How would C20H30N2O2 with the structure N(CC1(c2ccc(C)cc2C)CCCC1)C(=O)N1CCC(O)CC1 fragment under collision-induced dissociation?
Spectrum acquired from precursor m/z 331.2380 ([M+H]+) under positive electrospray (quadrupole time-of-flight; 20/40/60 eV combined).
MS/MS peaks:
#ProductMz|INTENSITY|assignment
77.0394|3|C6H5+
79.0550|3|C6H7+
81.0709|3|C6H9+
84.0816|55|C5H10N+
91.0550|13|C7H7+
98.0972|4|C6H12N+
102.0920|50|C5H12NO+
103.0549|3|C8H7+
104.0624|3|C8H8+
110.0607|4|C6H8NO+
117.0703|4|C9H9+
119.0861|100|C9H11+
127.0872|8|C6H11N2O+
128.0712|49|C6H10NO2+
133.0655|2|
145.0977|34|C6H13N2O2+
187.1484|3|C14H19+
225.1600|21|C12H21N2O2+
331.2388|97|C20H31N2O2+
CCS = 182.8
